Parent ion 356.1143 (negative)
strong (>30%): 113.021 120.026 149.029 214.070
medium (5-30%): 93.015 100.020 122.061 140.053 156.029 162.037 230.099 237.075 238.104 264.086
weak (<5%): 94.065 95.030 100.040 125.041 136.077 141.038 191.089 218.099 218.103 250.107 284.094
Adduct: [M-H]-
Candidate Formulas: C17H21F2NO3S (+1.6 ppm), C11H17FN9O2P (-3.1 ppm), C11H24ClN5O4S (-6.1 ppm), C11H22Cl2FN7O (-8.7 ppm); 75 CHNOPSFCl formulas within 10 ppm
Formula: C17H21F2NO3S
Precursor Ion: C17H20F2NO3S-
Fragments: 264.086 C14H15FNOS-; 230.099 C11H14F2NO2-; 162.037 C9H5FNO-; 120.026 C7H3FN-; 113.021 C6H3F2-
Rdbe: 7
Groups: carboxylic acid; amide; thioether; benzene ring; aryl fluoride
Name: 3-{N-[(2,3-difluorophenyl)methyl]-2-(thian-4-yl)acetamido}propanoic acid
Smiles: O=C(O)CCN(Cc1cccc(F)c1F)C(=O)CC1CCSCC1
Instrument: Bruker timsTOF Pro 2
Collision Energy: 40 eV
Ccs: 181.0
